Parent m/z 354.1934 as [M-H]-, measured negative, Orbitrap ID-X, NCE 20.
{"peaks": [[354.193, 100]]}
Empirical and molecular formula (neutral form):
C19H25N5O2
